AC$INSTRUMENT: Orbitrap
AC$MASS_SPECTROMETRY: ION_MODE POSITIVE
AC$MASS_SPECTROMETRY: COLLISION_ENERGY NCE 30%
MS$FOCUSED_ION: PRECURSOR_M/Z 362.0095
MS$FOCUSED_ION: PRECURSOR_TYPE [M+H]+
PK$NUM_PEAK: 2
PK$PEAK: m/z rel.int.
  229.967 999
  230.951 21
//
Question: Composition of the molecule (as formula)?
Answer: C10H12BrN5O5
Question: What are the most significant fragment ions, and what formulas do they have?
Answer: 229.967 C5H5BrN5O+
Question: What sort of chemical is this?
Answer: Nucleosides, nucleotides, and analogues / Purine nucleosides
Question: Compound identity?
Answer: 8-Bromoguanosine
Question: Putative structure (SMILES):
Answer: Nc1nc(=O)c2nc(Br)n(C3OC(CO)C(O)C3O)c2[nH]1
